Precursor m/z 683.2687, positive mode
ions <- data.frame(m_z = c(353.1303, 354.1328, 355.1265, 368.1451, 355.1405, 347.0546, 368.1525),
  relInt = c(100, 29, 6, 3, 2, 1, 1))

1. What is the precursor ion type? [2M+Na]+
2. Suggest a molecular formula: C18H22N2O2S
3. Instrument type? Bruker timsTOF Pro 2
4. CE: 40 eV
5. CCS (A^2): 256.9
